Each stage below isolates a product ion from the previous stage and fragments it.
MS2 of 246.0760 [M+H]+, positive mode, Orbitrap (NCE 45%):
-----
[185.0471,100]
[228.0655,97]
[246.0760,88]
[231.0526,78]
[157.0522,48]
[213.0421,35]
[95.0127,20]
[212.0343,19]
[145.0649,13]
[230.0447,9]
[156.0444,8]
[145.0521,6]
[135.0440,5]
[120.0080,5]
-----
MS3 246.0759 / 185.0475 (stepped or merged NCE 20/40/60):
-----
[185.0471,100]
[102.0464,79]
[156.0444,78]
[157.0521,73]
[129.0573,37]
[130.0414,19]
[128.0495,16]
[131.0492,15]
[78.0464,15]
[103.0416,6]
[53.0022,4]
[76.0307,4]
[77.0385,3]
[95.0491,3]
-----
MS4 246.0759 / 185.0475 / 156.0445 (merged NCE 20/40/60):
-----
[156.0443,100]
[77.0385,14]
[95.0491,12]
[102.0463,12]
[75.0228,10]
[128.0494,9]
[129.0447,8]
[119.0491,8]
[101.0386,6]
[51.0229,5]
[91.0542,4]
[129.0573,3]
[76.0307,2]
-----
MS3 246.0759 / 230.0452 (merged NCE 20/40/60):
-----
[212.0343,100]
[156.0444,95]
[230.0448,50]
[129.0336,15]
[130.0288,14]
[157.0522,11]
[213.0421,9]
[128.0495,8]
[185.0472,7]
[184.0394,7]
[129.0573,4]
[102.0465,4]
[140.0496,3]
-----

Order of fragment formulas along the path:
C13H12NO4+, minus C2H5O2 gives C11H7NO2+, minus CHO gives C10H6NO+
C13H12NO4+, minus CH4 gives C12H8NO4+
Formula:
C13H11NO4
Resolved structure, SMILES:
c1(C(=O)O)ccc(-c2ccccc2OC)[nH]c1=O
Name:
6-(2-methoxyphenyl)-2-oxo-1,2-dihydropyridine-3-carboxylic acid
